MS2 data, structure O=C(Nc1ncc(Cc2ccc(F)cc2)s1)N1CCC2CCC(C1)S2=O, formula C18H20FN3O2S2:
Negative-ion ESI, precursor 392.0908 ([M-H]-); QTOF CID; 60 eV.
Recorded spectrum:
[207.039,71] "C10H8FN2S-" / [180.029,103] / [173.051,102] / [153.017,68] / [146.041,112] / [140.054,74] "C7H10NS-" / [97.994,999] "C3H2N2S-" / [85.010,58]
